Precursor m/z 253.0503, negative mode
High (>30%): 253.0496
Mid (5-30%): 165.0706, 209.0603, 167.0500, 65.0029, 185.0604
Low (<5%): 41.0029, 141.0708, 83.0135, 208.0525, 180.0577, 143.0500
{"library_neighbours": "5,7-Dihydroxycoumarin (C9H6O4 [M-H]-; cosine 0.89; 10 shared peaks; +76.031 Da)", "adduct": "[M-H]-", "neutral_mass": "254.0579", "formula": "C15H10O4", "rdbe": "11", "class": "Neoflavonoids / Neoflavones", "np_class": "Shikimates and Phenylpropanoids > Flavonoids", "smiles": "Oc1cc(O)c2c(-c3ccccc3)cc(=O)oc2c1", "name": "Serratin", "reported_from": "Passiflora serratodigitata", "instrument": "Orbitrap ID-X", "collision_energy": "stepped or merged NCE 20/45/60"}
